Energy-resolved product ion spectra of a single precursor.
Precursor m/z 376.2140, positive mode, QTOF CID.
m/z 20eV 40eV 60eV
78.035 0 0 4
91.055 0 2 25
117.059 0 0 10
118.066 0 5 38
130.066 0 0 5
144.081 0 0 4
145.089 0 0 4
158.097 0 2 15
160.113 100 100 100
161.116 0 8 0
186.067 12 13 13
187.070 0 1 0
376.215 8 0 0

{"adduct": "[M+H]+", "fragments": "186.067 C10H8N3O+, 160.113 C11H14N+, 158.097 C11H12N+, 118.066 C8H8N+, 91.055 C7H7+", "formula": "C22H25N5O", "name": "N,5-dimethyl-1-(pyridin-2-yl)-N-{[2-(pyrrolidin-1-yl)phenyl]methyl}-1H-pyrazole-4-carboxamide", "smiles": "Cc1c(C(=O)N(C)Cc2ccccc2N2CCCC2)cnn1-c1ccccn1"}
